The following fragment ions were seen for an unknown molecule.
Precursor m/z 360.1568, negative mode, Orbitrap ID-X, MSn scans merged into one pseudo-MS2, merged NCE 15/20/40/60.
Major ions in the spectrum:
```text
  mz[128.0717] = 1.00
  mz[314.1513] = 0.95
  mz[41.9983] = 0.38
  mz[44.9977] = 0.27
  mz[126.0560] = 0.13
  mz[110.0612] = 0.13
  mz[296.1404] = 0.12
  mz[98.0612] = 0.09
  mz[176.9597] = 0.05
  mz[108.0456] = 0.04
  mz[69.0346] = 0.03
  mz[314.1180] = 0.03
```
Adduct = [M+HCOO]-
Formula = C17H21N3O3
Smiles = COc1ccc2ccc(NCC3(C(N)=O)CCOCC3)nc2c1
